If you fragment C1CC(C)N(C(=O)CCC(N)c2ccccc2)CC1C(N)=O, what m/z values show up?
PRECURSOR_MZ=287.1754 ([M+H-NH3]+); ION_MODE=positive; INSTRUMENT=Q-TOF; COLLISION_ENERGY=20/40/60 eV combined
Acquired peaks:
70.0653, 2 (C4H8N+)
81.0705, 5 (C6H9+)
91.0548, 23 (C7H7+)
97.0652, 3 (C6H9O+)
98.0970, 48 (C6H12N+)
114.0919, 14 (C6H12NO+)
115.0549, 39 (C9H7+)
117.0704, 63 (C9H9+)
126.0919, 57 (C7H12NO+)
143.1184, 80 (C7H15N2O+)
270.1490, 10 (C17H20NO2+)
287.1759, 100 (C17H23N2O2+)
Ion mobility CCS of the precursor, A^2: 167.7
